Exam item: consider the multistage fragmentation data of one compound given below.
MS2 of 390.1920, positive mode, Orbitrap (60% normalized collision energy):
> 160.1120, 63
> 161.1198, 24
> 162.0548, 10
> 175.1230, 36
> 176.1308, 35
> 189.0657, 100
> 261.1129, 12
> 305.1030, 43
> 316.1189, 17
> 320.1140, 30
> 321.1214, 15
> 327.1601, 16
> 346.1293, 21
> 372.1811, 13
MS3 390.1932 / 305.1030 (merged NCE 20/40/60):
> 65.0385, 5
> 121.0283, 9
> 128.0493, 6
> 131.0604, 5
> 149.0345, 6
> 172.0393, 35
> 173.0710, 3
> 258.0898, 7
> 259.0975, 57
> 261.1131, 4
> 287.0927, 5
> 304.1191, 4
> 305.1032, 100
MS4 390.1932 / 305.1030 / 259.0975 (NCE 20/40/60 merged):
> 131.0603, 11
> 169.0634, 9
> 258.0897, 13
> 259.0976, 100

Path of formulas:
C22H24N5O2+, minus C5H11N gives C17H13N4O2+, minus CH2O2 gives C16H11N4+
adduct: [M+H]+
formula: C22H23N5O2
smiles: O=C(O)c1cccc(Nc2ccnc(Nc3ccc(N4CCCCC4)cc3)n2)c1
